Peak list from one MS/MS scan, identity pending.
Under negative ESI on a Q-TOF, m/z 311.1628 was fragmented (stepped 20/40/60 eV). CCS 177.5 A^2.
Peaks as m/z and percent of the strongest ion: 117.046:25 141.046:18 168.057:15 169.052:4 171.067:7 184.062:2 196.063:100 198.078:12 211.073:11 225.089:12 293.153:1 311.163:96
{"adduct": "[M-H]-", "neutral_mass": "312.1699", "precursor_ion": "C16H19N6O-", "fragments": "225.089 C11H9N6-, 211.073 C10H7N6-, 198.078 C10H8N5-, 196.063 C10H6N5-", "formula": "C16H20N6O", "rdbe": "10", "groups": "alcohol, aniline nitrogen, pyridine", "smiles": "CC(C)CC(O)CNc1ccc2nnc(-c3ccncc3)n2n1"}
